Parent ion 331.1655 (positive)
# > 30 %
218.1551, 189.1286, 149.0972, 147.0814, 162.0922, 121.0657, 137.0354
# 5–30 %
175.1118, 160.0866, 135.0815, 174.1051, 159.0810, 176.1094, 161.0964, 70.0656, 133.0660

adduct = [M+H]+
neutral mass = 330.1580
candidate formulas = C9H24FN6O4P (+0.5 ppm), C18H22N2O4 (+0.8 ppm), C14H26F3O3P (+3.2 ppm); 48 CHNOPSFCl formulas within 10 ppm
formula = C18H22N2O4
smiles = COc1cccc(C2CCN(Cc3nc(C(=O)O)co3)C2(C)C)c1
instrument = Bruker timsTOF Pro 2
collision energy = 40 eV
ccs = 183.2
